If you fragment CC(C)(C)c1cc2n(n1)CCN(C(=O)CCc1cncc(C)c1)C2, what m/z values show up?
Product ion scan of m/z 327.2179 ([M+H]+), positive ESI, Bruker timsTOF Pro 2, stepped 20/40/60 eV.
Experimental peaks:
**major (30-100%)** 327.218 [C19H27N4O+]
**moderate (5-30%)** 137.108 [C8H13N2+], 120.081 [C8H10N+], 271.155 [C15H19N4O+], 148.076 [C9H10NO+], 180.150 [C10H18N3+], 106.065 [C7H8N+], 122.082 [C7H10N2+], 125.108 [C7H13N2+]
**minor (0-5%)** 108.081 [C7H10N+], 124.087 [C6H10N3+]
CCS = 177.2
